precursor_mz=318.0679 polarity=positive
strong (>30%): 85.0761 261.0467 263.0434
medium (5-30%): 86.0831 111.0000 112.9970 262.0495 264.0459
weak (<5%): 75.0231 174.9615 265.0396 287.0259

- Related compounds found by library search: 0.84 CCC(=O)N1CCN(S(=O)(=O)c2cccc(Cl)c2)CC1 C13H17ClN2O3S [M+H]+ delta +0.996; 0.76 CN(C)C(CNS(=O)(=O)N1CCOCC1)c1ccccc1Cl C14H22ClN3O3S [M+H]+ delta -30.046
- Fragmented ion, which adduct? [M+H]+
- What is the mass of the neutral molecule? 317.0601
- Write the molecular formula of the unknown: C12H16ClN3O3S
- Key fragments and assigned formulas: 287.0259 C11H12ClN2O3S+; 261.0467 C10H14ClN2O2S+; 174.9615 C6H4ClO2S+; 111.0000 C6H4Cl+; 85.0761 C4H9N2+
- What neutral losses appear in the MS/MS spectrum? CH5N (methylamine) to 287.0259
- Report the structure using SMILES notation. CNC(=O)N1CCN(S(=O)(=O)c2ccc(Cl)cc2)CC1
- Substance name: 4-(4-chlorobenzenesulfonyl)-N-methylpiperazine-1-carboxamide
- MS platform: Bruker timsTOF Pro 2
- Energy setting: 20/40/60 eV combined
- CCS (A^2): 165.2
